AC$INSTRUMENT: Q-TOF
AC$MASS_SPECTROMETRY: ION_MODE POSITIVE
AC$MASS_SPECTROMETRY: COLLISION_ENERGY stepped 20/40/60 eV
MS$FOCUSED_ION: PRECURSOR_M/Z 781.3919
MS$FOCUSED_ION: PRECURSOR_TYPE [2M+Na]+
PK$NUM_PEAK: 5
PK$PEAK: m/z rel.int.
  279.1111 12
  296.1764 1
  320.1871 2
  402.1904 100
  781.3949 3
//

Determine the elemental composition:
C21H25N5O2
Fragment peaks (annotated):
402.1904 C21H25N5NaO2+
Proposed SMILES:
Cc1ccc(-n2nc(C(=O)N(C)CCc3noc(C)n3)c3c2CCC3)c(C)c1
